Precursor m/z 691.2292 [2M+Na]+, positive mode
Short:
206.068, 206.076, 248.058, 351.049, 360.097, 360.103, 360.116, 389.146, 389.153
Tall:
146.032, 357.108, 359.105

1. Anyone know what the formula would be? C16H19ClN4O2
2. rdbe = 9
3. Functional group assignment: amide; benzene ring; pyrazole; aryl chloride
4. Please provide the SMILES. CC(C)N(Cc1cccc(Cl)c1)C(=O)C(=O)Nc1ccn(C)n1
5. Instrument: Bruker timsTOF Pro 2
6. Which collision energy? 60 eV
7. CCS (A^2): 248.6
